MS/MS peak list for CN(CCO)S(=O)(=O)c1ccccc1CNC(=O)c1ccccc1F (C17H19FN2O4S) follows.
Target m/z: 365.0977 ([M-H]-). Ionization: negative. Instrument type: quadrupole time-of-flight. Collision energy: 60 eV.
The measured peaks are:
DOMINANT [>30%]	75.0247, 95.0303
INTERMEDIATE [5-30%]	64.9711, 93.9966, 106.0664, 132.0494, 141.0007, 205.0544
MINOR [<5%]	63.9616, 77.0388, 102.0328, 118.0298, 118.0344, 132.0429, 165.9981
CCS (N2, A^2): 178.8
